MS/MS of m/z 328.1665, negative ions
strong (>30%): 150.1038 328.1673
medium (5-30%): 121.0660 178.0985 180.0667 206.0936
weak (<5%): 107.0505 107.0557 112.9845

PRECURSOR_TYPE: [M-H]-. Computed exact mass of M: 329.1739. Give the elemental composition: C18H23N3O3. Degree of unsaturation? 9. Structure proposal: COc1cccc(COCC(=O)N2CCCC(c3ccn[nH]3)C2)c1. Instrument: Bruker timsTOF Pro 2. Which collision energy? 20 eV. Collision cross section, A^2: 177.2.
